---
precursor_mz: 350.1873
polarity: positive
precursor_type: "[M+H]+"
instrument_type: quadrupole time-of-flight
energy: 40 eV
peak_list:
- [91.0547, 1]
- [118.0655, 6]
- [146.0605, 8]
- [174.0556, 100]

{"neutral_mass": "349.1790", "precursor_ion": "C21H24N3O2+", "formula": "C21H23N3O2", "rdbe": "12", "groups": "amide; lactam; aniline nitrogen; benzene ring; piperazine", "smiles": "Cc1cccc(N2CCN(C(=O)c3ccc4c(c3)CCC(=O)N4)CC2)c1", "name": "6-[4-(3-methylphenyl)piperazine-1-carbonyl]-1,2,3,4-tetrahydroquinolin-2-one"}
